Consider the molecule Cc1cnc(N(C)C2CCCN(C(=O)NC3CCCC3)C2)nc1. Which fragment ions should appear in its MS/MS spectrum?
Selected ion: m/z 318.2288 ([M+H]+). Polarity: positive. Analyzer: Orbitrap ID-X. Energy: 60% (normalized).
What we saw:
55.0540 = 26 <C4H7+>; 56.0492 = 135 <C3H6N+>; 84.0804 = 999 <C5H10N+>; 124.0864 = 46 <C6H10N3+>; 148.0867 = 32 <C8H10N3+>; 233.1396 = 144 <C12H17N4O+>
